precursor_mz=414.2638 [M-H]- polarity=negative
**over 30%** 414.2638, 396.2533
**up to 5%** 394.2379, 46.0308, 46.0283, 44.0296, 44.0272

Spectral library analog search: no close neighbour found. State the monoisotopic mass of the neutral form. 415.2723. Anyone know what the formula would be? C25H37NO4. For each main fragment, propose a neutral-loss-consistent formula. 396.2533 C25H34NO3-. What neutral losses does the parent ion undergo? H2O (water) to 396.2533. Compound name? salmeterol. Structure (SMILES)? OCc1cc(C(O)CNCCCCCCOCCCCc2ccccc2)ccc1O. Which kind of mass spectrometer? Orbitrap ID-X. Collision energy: NCE 20%.
